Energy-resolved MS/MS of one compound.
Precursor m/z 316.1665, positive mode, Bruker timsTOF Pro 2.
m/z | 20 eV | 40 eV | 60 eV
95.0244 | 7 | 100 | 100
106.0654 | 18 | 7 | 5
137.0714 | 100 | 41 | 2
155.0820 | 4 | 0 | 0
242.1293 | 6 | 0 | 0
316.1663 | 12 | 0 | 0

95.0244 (C4H3N2O+) becomes the base peak at high energy, while 137.0714 (C7H9N2O+) holds that role at low energy.
adduct: [M+H]+
fragments: 137.0714 C7H9N2O+, 106.0654 C7H8N+, 95.0244 C4H3N2O+
formula: C17H21N3O3
smiles: c1cn(C(C)C)nc1C(=O)Nc1ccc(CC(C)C(=O)O)cc1
name: 2-methyl-3-{4-[1-(propan-2-yl)-1H-pyrazole-3-amido]phenyl}propanoic acid
